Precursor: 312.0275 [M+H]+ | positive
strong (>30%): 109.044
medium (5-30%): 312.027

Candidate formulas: C12H10FN3O2S2 (+1.2 ppm), C13H6N5O3P (-1.9 ppm), C17H4F3NO2 (+2.6 ppm), C11H6F5NO4 (-4.7 ppm); 42 CHNOPSFCl formulas within 5 ppm. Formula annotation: C12H10FN3O2S2. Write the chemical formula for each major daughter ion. 109.044 C7H6F+. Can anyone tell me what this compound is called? 3-{5-[(4-fluorobenzyl)sulfanyl]-1,3,4-thiadiazol-2-yl}-1,3-oxazolidin-2-one. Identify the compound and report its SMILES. O=C1OCCN1c1nnc(SCc2ccc(F)cc2)s1. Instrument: Orbitrap ID-X. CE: 20% (normalized).
